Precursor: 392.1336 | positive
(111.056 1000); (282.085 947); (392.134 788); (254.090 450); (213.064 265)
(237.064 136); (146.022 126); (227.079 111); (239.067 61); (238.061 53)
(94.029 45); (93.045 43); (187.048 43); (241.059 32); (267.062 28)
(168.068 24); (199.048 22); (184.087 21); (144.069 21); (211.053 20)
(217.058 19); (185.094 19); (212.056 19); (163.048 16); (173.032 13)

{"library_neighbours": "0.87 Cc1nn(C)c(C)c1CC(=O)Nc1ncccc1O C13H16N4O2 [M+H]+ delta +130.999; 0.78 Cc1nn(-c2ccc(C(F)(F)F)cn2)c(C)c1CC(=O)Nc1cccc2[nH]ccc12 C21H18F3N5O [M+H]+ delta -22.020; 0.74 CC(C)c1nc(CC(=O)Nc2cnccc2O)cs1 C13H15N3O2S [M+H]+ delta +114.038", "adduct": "[M+H]+", "neutral_mass": "391.1256", "candidate_formulas": "C14H28Cl2FN3O2S (0.0 ppm), C14H22ClN5O6 (+1.2 ppm), C18H16F3N5O2 (+1.8 ppm), C14H30ClNO5S2 (+2.4 ppm), C10H26ClN7O3S2 (+9.2 ppm); 126 CHNOPSFCl formulas within 10 ppm", "formula": "C18H16F3N5O2", "fragments": "282.085 C13H11F3N3O+, 254.090 C12H11F3N3+, 111.056 C5H7N2O+", "smiles": "Cc1nn(-c2ccc(C(F)(F)F)cn2)c(C)c1CC(=O)Nc1ncccc1O", "instrument": "Bruker timsTOF Pro 2", "collision_energy": "stepped 20/40/60 eV", "ccs": "194.5"}
